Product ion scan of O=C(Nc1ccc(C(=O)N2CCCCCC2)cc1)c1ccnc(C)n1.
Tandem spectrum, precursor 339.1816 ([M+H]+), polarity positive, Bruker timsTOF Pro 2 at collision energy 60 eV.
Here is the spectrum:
over 30%: m/z 93.0450 146.0242
5 to 30%: m/z 90.0340 118.0291 121.0285
up to 5%: m/z 66.0338 95.0609 98.0964 240.0759
CCS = 190.7
